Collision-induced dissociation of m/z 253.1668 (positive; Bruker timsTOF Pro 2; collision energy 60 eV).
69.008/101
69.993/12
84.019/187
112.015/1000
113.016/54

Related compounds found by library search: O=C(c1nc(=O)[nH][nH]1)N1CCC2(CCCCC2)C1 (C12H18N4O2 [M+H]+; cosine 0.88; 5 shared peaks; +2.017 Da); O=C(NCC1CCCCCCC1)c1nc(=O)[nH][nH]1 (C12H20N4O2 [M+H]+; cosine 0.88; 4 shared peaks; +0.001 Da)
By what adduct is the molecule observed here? [M+H]+
What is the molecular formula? C12H20N4O2
Fragment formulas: 112.015 C3H2N3O2+, 84.019 C2H2N3O+, 69.008 C2HN2O+
Which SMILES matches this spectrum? C(C)C(CC)C1CCN(C(=O)c2nc(=O)[nH][nH]2)C1
